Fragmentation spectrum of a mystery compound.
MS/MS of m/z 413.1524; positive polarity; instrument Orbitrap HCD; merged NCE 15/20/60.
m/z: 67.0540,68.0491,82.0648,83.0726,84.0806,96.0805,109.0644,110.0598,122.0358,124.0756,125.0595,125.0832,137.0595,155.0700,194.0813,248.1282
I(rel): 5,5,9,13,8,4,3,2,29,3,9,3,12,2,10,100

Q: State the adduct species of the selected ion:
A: [M+H]+
Q: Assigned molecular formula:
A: C22H24N2O4S
Q: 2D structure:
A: COc1ccccc1OCC(=O)N1CCC(Oc2nc3c(C)cccc3s2)CC1
